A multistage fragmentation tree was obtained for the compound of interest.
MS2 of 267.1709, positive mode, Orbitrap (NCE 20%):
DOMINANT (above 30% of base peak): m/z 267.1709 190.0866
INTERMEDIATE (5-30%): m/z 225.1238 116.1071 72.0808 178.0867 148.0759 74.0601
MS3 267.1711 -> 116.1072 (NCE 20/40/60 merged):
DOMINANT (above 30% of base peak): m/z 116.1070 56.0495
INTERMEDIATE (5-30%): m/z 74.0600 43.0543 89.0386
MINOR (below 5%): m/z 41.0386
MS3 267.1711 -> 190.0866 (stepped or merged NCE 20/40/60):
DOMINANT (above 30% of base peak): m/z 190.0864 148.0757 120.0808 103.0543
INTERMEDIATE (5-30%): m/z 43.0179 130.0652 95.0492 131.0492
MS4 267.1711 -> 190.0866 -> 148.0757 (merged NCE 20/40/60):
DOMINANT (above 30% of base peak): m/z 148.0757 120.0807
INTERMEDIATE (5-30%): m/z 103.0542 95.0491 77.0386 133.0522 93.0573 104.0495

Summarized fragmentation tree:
C14H23N2O3+ -(C8H9NO2)-> C6H14NO+
C14H23N2O3+ -(C3H11NO)-> C11H12NO2+ -(C2H2O)-> C9H10NO+
- Which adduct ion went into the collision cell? [M+H]+
- Best-fit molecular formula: C14H22N2O3
- Which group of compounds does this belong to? Anilides
- Structure, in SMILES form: CC(=O)Nc1ccc(OCC(O)CNC(C)C)cc1
- What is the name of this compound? practolol
